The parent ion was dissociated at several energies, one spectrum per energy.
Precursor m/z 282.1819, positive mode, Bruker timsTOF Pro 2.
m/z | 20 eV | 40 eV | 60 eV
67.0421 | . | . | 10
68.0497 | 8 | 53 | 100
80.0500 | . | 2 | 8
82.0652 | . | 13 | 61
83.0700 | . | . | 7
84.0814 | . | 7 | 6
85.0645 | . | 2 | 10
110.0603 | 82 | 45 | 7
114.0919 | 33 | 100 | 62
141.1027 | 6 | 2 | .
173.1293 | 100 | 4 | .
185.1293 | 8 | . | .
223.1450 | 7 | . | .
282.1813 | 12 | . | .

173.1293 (C8H17N2O2+) dominates at low energy and 68.0497 (C4H6N+) at high energy.
By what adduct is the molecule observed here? [M+H]+
Which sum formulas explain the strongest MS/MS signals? 173.1293 C8H17N2O2+; 114.0919 C6H12NO+; 110.0603 C6H8NO+; 82.0652 C5H8N+; 68.0497 C4H6N+; 67.0421 C4H5N+
Which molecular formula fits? C14H23N3O3
Structure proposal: CNC(=O)C1(COC)CCCN1Cc1c(C)noc1C
